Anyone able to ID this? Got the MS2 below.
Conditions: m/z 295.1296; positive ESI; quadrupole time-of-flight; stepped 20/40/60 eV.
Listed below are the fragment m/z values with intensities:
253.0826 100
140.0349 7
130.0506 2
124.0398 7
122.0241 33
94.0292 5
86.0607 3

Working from [M+H]+: M = 295.1296 - 1.0073 = 294.1223 Da.
Formula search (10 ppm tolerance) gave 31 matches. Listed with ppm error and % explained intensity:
C15H22N2S2 -0.4 ppm, 89%
C15H14N6O -2.0 ppm, 94%
C14H18N2O5 +2.6 ppm, 100%
C7H16ClFN10 -3.0 ppm, 94%
C8H19N6O4P +6.1 ppm, 79%
Fragments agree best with C14H18N2O5, which has 7 rings plus double bonds and a +2.6 ppm error.
Product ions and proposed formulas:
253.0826 C11H13N2O5+, loss of propene (C3H6)
140.0349 C6H6NO3+, loss of C8H13NO2
124.0398 C6H6NO2+, loss of C8H13NO3
122.0241 C6H4NO2+, loss of C8H15NO3
94.0292 C5H4NO+, loss of C9H15NO4
Matched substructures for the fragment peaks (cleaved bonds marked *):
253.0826 *Oc1ccc(C(=O)N2CCOCC2C(=O)O)cn1
140.0349 *C(=O)C1COCCN1C(*)=O
124.0398 *Oc1ccc(C(*)=O)cn1
122.0241 *Oc1ccc(C(*)=O)cn1
Taken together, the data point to CC(C)Oc1ccc(C(=O)N2CCOCC2C(=O)O)cn1 (C14H18N2O5).
